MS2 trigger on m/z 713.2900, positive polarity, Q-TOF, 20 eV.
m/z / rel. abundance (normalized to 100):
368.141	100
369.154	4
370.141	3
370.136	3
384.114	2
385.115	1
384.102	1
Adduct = [2M+Na]+
Formula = C18H23N3O2S
Fragments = 368.141 C18H23N3NaO2S+
